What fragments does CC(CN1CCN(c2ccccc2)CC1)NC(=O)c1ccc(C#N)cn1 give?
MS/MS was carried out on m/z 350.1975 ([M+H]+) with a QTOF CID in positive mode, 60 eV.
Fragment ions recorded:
Strong (30-100%): 103.0293, 130.0404
Medium (5-30%): 76.0182, 77.0390, 104.0499, 120.0811
Weak (0-5%): 131.0244, 132.0809, 160.1000, 188.0818
